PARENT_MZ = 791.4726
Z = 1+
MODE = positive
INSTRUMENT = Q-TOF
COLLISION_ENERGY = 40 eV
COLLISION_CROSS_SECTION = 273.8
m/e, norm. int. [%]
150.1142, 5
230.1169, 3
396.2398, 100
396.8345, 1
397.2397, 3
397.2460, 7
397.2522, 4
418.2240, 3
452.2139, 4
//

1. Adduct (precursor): [2M+H]+
2. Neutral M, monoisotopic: 395.2321
3. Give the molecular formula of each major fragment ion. 396.2398 C22H30N5O2+; 230.1169 C14H16NO2+
4. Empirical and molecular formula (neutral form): C22H29N5O2
5. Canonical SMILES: Cc1nc(C2CCCCN2C(=O)C2CCCN(C(=O)Cc3ccccc3)C2)n[nH]1
